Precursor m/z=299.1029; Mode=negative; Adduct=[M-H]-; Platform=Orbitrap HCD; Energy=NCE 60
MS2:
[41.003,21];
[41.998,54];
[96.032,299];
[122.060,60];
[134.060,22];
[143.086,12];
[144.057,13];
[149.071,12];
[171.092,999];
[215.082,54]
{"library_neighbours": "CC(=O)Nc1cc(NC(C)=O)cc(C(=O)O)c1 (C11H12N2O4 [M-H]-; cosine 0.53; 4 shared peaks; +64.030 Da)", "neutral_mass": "300.1110", "formula": "C16H16N2O4", "smiles": "CC(=NNC(=O)c1cccc(C)c1)c1c(O)cc(C)oc1=O"}
